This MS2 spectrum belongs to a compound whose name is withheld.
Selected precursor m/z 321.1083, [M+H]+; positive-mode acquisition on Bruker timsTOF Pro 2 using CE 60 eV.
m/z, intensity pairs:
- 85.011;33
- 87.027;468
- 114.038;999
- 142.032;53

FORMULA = C13H18F2N2O3S
SMILES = Cc1sc(=O)n(CC(=O)NC2CCCC(F)(F)C2O)c1C
